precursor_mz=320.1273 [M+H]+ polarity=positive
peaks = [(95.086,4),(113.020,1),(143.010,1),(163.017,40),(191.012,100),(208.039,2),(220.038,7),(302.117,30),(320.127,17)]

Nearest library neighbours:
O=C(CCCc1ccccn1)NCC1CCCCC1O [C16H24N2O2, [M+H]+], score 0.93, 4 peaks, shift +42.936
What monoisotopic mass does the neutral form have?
319.1195
MolecularFormula:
C15H17F4NO2
Please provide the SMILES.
CC(O)C1CCN(C(=O)c2cccc(C(F)(F)F)c2F)CC1
MS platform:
Bruker timsTOF Pro 2
Which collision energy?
20/40/60 eV combined
Collision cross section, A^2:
168.3
